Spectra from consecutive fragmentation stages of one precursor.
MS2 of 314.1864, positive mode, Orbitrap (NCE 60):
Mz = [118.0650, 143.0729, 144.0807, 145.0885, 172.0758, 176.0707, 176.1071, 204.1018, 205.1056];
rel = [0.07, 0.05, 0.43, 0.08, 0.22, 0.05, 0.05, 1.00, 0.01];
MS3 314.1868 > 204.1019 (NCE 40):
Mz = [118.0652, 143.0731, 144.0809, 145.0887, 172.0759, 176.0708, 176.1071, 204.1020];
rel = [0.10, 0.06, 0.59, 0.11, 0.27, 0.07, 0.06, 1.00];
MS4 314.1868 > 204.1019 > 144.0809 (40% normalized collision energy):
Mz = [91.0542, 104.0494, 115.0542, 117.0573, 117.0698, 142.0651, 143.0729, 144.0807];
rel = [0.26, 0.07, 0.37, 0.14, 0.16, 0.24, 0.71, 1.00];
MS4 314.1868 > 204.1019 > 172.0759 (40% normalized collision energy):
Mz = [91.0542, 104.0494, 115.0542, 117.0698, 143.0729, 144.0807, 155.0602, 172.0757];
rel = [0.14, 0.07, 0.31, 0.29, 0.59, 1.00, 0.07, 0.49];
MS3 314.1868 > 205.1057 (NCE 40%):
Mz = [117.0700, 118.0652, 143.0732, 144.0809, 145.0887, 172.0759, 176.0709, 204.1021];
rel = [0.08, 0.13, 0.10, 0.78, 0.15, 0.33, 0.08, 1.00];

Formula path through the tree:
C18H24N3O2+ -(C6H10N2)-> C12H14NO2+ -(C2H4O2)-> C10H10N+
C18H24N3O2+ -(C6H10N2)-> C12H14NO2+ -(CH4O)-> C11H10NO+
Adduct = [M+H]+
Formula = C18H23N3O2
Smiles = c1cc(N2CCC(OC)C2)ccc1C(=O)NCCn1cccc1
